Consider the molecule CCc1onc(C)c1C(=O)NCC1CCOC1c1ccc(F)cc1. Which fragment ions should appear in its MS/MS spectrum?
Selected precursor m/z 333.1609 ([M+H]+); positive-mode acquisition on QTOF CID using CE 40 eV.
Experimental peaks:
82.0288 0.255 "C4H4NO+"
109.0456 0.033 "C7H6F+"
133.0451 0.065 "C9H6F+"
135.0617 0.025 "C9H8F+"
138.0553 1.000 "C7H8NO2+"
145.0456 0.026 "C10H6F+"
146.0532 0.377 "C10H7F+"
161.0769 0.194 "C11H10F+"
Ion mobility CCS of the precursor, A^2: 179.2
